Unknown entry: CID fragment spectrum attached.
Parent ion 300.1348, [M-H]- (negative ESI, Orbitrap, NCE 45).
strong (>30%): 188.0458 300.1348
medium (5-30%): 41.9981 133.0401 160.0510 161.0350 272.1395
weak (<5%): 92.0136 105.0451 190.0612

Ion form [M-H]-; neutral M computed as 300.1348 + 1.0073 = 301.1421.
Mass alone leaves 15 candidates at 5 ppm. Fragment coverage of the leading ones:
C10H20N7O2P +1.6 ppm, 34%
C16H19N3O3 -1.9 ppm, 100%
C8H21ClFN7O2 -2.8 ppm, 77%
C9H16FN9O2 +3.2 ppm, 34%
Going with C16H19N3O3 here - most fragments fit it, -1.9 ppm off, RDBE 9.
Candidate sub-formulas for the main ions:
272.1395 C15H18N3O2-, loss of carbon monoxide (CO)
188.0458 C9H6N3O2-, loss of C7H12O
161.0350 C8H5N2O2-, loss of C8H13NO
160.0510 C8H6N3O-, loss of C8H12O2
133.0401 C7H5N2O-, loss of C9H13NO2
41.9981 CNO-, loss of C15H18N2O2; cyanate
Here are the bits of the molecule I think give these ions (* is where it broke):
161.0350 *C(=O)c1cc(-c2ccoc2)n[nH]1
133.0401 *c1cc(-c2ccoc2)n[nH]1
The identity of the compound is O=C(c1cc(-c2ccoc2)n[nH]1)N1CC(C2CCOCC2)C1, formula C16H19N3O3.
